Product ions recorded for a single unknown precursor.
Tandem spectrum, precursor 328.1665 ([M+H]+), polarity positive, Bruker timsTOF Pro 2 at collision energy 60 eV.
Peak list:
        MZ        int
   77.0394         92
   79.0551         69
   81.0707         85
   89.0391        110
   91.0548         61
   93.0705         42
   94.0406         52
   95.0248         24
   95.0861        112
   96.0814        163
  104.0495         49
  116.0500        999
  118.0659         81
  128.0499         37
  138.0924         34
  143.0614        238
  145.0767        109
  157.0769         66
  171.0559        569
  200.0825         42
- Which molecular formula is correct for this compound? C18H21N3O3
- Deduced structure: O=C(O)CCC1CCCN(C(=O)c2cncn2-c2ccccc2)C1
- Title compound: 3-[1-(1-phenyl-1H-imidazole-5-carbonyl)piperidin-3-yl]propanoic acid
